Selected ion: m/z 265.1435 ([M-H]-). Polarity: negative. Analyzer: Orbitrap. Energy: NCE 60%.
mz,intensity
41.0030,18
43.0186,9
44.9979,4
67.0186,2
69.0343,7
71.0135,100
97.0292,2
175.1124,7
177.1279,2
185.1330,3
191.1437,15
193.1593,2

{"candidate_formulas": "C16H23FS (+1.2 ppm), C13H24F2OS (-3.1 ppm), C15H22O4 (-3.9 ppm); 6 CHNOPSFCl formulas within 5 ppm", "formula": "C15H22O4", "fragments": "191.1437 C13H19O-; 175.1124 C12H15O-; 71.0135 C3H3O2-; 43.0186 C2H3O-; 41.0030 C2HO-", "class": "Organoheterocyclic compounds > Naphthofurans", "smiles": "CC1(C)CCCC2(C)C1CC=C1C(=O)OC(O)C12O", "name": "1,9b-dihydroxy-6,6,9a-trimethyl-1,5,5a,7,8,9-hexahydrobenzo[e][2]benzofuran-3-one", "reported_from": "Warburgia ugandensis"}
